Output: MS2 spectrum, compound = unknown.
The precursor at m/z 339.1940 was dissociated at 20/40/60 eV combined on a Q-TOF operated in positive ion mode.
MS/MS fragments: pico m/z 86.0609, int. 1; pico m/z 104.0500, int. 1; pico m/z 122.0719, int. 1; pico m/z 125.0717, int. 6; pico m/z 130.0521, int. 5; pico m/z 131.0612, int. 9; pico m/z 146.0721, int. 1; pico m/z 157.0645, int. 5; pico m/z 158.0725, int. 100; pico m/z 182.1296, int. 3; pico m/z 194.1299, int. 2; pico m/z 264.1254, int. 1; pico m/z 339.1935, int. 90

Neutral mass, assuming [M+H]+: 339.1940 - 1.0073 = 338.1867 Da.
Within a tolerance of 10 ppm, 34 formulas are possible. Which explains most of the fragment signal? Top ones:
C15H23FN6O2 +0.2 ppm, 99%
C16H27N4O2P -1.3 ppm, 100%
C18H22N6O +3.6 ppm, 100%
Fragment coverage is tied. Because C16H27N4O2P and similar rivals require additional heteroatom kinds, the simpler C18H22N6O is chosen (+3.6 ppm; RDBE 11).
Taking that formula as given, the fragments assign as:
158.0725 C9H8N3+, loss of C9H15N3O
131.0612 C8H7N2+, loss of C10H16N4O
130.0521 C8H6N2+, loss of C10H17N4O
125.0717 C6H9N2O+, loss of C12H14N4
Cleavage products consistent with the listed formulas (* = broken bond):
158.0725 *CNc1ccnc2ccncc12
131.0612 *c1ccnc2ccncc12
130.0521 *c1ccnc2ccncc12
125.0717 *NCC1OCCN(C)C1*
Identified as N-{[(2S,3S)-4-methyl-3-(1-methyl-1H-pyrazol-5-yl)morpholin-2-yl]methyl}-1,6-naphthyridin-4-amine (C18H22N6O); SMILES: CN1CCOC(CNc2ccnc3ccncc23)C1c1ccnn1C
